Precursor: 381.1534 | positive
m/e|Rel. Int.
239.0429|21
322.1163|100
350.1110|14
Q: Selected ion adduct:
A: [M+H]+
Q: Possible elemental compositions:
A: C18H19F3N4O2 (+0.3 ppm), C17H26F2O5S (-2.0 ppm), C10H26FN4O8P (-2.9 ppm), C21H18F2N4O (+3.3 ppm); 56 CHNOPSFCl formulas within 5 ppm
Q: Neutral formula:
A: C18H19F3N4O2
Q: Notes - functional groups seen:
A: amide; benzene ring; pyrazole; trifluoromethyl
Q: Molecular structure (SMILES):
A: CNC(=O)C1(NC(=O)c2cccc(-n3nccc3C(F)(F)F)c2)CCCC1
Q: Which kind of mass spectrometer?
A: Orbitrap ID-X
Q: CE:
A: NCE 20
